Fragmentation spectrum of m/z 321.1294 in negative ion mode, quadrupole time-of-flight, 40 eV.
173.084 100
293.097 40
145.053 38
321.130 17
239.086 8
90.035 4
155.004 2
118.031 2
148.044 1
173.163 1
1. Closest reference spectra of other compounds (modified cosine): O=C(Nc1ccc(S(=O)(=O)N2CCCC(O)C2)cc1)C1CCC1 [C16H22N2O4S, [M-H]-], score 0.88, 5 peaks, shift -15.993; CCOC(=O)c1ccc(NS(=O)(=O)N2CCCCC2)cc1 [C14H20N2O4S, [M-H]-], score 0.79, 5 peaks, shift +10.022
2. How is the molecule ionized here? [M-H]-
3. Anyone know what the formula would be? C16H22N2O3S
4. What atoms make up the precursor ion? C16H21N2O3S-
5. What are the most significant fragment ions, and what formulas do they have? 293.097 C14H17N2O3S-; 239.086 C11H15N2O2S-; 173.084 C11H11NO-; 145.053 C9H7NO-; 90.035 C6H4N-
6. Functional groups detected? amide, sulfonamide, benzene ring, piperidine
7. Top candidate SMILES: O=C(Nc1cccc(S(=O)(=O)N2CCCCC2)c1)C1CCC1
8. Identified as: N-[3-(piperidine-1-sulfonyl)phenyl]cyclobutanecarboxamide
